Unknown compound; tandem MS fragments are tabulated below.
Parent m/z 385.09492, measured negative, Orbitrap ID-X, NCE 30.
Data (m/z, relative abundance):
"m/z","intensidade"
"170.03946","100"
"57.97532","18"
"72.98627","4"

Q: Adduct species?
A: [M-H]-
Q: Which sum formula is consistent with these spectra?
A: C16H17F3N4O2S
Q: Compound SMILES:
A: CC(NC(=O)Nc1nnc(C2CCCO2)s1)c1cccc(C(F)(F)F)c1
Q: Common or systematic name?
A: 3-[5-(oxolan-2-yl)-1,3,4-thiadiazol-2-yl]-1-{1-[3-(trifluoromethyl)phenyl]ethyl}urea
